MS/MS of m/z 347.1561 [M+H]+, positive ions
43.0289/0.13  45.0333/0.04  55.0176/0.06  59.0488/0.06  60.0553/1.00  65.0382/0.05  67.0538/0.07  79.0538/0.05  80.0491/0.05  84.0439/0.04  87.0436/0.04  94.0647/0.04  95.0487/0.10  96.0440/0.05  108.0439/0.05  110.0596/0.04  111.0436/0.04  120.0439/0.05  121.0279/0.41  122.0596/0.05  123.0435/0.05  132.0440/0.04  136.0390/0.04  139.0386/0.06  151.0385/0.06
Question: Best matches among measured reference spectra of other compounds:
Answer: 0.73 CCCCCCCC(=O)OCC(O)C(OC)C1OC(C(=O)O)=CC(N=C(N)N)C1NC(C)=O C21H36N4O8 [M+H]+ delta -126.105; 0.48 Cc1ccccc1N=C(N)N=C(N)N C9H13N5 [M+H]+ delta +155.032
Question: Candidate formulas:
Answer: C13H22N4O7 (-0.1 ppm), C19H20F2N2O2 (-1.3 ppm), C10H23FN4O8 (-3.4 ppm), C11H28Cl2N6S (+4.3 ppm), C11H27N2O8P (-4.9 ppm); 34 CHNOPSFCl formulas within 5 ppm
Question: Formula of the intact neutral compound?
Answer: C13H22N4O7
Question: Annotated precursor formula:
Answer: C13H23N4O7+
Question: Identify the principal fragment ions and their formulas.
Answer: 121.0279 C7H5O2+, 95.0487 C6H7O+, 67.0538 C5H7+, 60.0553 CH6N3+, 43.0289 CH3N2+
Question: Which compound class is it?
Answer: Carboxylic acids and derivatives / Carboxylic acid derivatives
Question: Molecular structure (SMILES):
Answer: COC(C(O)CO)C1OC(C(=O)O)=CC(N=C(N)N)C1NC(C)=O
Question: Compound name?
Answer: Laninamivir
Question: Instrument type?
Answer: Orbitrap ID-X
Question: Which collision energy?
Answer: NCE 60
